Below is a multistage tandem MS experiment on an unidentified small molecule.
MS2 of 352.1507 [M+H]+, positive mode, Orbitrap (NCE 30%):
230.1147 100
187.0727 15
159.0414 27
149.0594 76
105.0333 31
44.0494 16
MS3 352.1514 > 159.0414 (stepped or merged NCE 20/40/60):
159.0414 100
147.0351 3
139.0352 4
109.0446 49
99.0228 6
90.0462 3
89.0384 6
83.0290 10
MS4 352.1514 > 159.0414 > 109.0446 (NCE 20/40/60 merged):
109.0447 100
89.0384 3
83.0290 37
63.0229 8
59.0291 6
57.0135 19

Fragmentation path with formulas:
C19H21F3NO2+ -(C11H15NO2)-> C8H6F3+ -(CF2)-> C7H6F+
- Suggest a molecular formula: C19H20F3NO2
- What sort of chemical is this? Benzenoids > Benzene and substituted derivatives > Benzoic acids and derivatives
- Connectivity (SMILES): CC(Cc1cccc(C(F)(F)F)c1)NCCOC(=O)c1ccccc1
- So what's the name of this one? benfluorex
